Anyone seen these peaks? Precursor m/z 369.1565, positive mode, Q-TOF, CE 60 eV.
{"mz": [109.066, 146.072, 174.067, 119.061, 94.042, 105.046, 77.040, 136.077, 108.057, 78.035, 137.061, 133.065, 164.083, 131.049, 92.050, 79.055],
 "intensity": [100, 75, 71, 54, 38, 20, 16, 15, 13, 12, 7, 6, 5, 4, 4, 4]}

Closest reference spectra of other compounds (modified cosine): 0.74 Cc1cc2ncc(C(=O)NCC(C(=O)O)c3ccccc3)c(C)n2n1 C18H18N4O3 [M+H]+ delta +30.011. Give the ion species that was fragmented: [M+H]+. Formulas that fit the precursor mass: C19H20N4O4 (+2.1 ppm), C14H20F4N4O3 (+5.6 ppm), C12H22F6N4S (+6.2 ppm); 84 CHNOPSFCl formulas within 10 ppm. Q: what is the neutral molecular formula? C19H20N4O4. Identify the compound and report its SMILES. COc1cccc(C(CC(=O)O)NC(=O)c2cnc3cc(C)nn3c2C)c1.
